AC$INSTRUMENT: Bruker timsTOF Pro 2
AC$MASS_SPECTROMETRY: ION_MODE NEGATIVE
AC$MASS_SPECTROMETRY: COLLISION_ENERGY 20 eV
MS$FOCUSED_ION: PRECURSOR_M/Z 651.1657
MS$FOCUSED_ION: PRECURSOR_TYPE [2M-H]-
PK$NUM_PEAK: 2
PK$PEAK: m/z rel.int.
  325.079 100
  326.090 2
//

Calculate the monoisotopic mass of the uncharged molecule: 326.0871
Which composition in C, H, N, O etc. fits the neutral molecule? C13H18N4O2S2
Number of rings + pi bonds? 7
